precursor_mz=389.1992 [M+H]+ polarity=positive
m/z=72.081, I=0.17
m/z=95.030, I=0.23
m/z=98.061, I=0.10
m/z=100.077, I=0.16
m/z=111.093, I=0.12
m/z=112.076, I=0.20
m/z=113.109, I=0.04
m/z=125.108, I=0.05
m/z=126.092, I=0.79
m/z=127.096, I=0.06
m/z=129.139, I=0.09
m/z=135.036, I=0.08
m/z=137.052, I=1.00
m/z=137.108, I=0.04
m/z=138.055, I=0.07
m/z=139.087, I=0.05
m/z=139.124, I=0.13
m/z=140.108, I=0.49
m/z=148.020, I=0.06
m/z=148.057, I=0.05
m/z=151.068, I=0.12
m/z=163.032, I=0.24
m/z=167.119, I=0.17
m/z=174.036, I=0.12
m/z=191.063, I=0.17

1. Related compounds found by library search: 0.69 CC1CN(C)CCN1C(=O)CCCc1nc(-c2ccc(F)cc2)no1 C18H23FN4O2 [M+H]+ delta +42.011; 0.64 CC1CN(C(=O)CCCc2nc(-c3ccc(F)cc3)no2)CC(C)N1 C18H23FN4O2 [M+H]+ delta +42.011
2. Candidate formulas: C20H25FN4O3 (+2.2 ppm), C16H33FO7S (-3.0 ppm), C15H31F3N4S2 (-5.9 ppm), C11H29ClN8O5 (-7.8 ppm), C18H32F4S2 (+9.7 ppm); 88 CHNOPSFCl formulas within 10 ppm
3. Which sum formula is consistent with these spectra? C20H25FN4O3
4. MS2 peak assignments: 191.063 C10H8FN2O+, 163.032 C8H4FN2O+, 140.108 C8H14NO+, 137.052 C7H6FN2+, 126.092 C7H12NO+, 112.076 C6H10NO+, 95.030 C6H4F+, 72.081 C4H10N+
5. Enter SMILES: C(C)N1CCN(C(=O)CCCc2nc(-c3ccc(F)cc3)no2)C(C)(C)C1=O
6. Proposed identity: 1-ethyl-4-{4-[3-(4-fluorophenyl)-1,2,4-oxadiazol-5-yl]butanoyl}-3,3-dimethylpiperazin-2-one
7. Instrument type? Bruker timsTOF Pro 2
8. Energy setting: 60 eV
9. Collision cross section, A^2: 194.6
